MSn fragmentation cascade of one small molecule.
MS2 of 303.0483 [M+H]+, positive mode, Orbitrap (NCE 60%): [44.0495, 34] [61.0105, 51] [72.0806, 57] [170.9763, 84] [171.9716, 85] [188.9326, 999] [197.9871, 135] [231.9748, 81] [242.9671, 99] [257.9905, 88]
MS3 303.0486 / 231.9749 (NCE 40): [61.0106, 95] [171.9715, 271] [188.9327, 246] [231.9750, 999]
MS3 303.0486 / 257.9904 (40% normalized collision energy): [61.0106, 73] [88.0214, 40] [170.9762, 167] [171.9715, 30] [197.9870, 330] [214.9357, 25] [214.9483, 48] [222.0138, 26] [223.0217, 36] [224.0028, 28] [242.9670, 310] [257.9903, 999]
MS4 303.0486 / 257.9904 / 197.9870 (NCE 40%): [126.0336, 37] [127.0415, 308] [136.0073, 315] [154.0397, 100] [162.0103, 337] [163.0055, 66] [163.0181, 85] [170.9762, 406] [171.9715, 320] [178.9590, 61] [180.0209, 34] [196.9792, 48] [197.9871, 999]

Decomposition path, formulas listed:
C13H17Cl2N2S+, minus C4H9N gives C9H8Cl2NS+
C13H17Cl2N2S+, minus C2H7N gives C11H10Cl2NS+, minus C2H4S gives C9H6Cl2N+
- Formula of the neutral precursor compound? C13H16Cl2N2S
- 2D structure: CCN1CCN(C(=S)c2ccc(Cl)c(Cl)c2)CC1
